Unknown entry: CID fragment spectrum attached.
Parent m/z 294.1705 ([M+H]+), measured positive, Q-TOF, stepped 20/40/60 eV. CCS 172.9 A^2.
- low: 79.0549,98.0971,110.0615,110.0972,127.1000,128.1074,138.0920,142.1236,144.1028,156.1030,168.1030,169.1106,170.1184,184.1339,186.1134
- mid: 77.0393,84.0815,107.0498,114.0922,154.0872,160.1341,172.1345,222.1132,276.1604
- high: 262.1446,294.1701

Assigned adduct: [M+H]+. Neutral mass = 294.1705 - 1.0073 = 293.1632 Da.
Entry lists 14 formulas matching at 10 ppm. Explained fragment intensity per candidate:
C9H23N7O2S -0.6 ppm, 62%
C16H23NO4 +1.8 ppm, 99%
C11H24ClN5O2 +4.7 ppm, 72%
C10H24N5O3P +5.3 ppm, 85%
C9H20FN7O3 +7.0 ppm, 85%
Most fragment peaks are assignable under C16H23NO4, so it is kept (+1.8 ppm, RDBE 6).
Explaining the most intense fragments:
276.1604 C16H22NO3+, loss of water (H2O)
262.1446 C15H20NO3+, loss of methanol (CH4O)
222.1132 C12H16NO3+, loss of C4H8O
172.1345 C9H18NO2+, loss of C7H6O2
154.0872 C8H12NO2+, loss of C8H12O2
114.0922 C6H12NO+, loss of C10H12O3
107.0498 C7H7O+, loss of C9H17NO3
84.0815 C5H10N+, loss of C11H14O4
77.0393 C6H5+, loss of C10H19NO4; phenyl
Pretty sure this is COCC1CN(C(=O)COc2ccccc2)CC(C)(C)O1 - formula checks out as C16H23NO4.
Mirror-image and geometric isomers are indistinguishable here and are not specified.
